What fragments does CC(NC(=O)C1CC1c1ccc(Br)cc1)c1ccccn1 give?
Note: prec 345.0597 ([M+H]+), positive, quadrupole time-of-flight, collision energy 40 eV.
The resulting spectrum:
[144.0575 1000 <C10H8O+>; 123.0920 83 <C7H11N2+>; 116.0624 118 <C9H8+>; 115.0546 41 <C9H7+>; 106.0653 629 <C7H8N+>; 78.0340 43 <C5H4N+>]
CCS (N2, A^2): 180.6
